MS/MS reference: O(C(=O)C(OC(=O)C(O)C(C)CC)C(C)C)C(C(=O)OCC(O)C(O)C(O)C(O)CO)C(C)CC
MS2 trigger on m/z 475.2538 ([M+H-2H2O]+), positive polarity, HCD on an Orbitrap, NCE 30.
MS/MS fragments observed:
69.033 [34] (C4H5O+)
69.070 [84] (C5H9+)
83.049 [38] (C5H7O+)
87.080 [100] (C5H11O+)
129.054 [74] (C6H9O3+)
147.065 [49] (C6H11O4+)
159.138 [45] (C9H19O2+)
301.181 [32]
